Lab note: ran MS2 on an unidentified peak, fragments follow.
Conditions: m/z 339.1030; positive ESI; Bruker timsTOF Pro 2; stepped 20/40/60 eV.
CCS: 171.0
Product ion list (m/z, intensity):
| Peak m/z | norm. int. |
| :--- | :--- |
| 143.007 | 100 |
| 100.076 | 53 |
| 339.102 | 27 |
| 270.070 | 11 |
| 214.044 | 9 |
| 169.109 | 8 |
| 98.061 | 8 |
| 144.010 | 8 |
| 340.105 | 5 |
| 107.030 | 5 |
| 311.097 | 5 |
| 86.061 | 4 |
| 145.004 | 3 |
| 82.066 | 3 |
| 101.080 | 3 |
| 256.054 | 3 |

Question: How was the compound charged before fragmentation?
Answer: [M+H]+
Question: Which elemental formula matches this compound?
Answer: C15H16ClFN4O2
Question: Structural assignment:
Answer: O=C(Cc1c(F)cccc1Cl)N1CCOC(Cn2ccnn2)C1
